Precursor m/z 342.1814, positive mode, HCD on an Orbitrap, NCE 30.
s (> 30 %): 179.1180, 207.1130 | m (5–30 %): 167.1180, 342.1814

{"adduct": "[M+H]+", "neutral_mass": "341.1739", "formula": "C19H23N3O3", "fragments": "207.1130 C11H15N2O2+, 179.1180 C10H15N2O+, 167.1180 C9H15N2O+", "groups": "amide; ketone; benzene ring; pyrimidine", "smiles": "CC(=O)c1cccc(NC(=O)Cn2c(C)nc(C(C)(C)C)cc2=O)c1"}
